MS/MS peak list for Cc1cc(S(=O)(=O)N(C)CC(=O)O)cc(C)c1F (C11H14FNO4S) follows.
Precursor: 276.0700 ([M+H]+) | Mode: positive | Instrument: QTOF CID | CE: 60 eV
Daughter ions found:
75.024 3
77.039 100
83.030 5
95.030 6
97.045 14
101.039 9
102.048 6
103.055 31
121.046 4
122.054 3
123.061 18
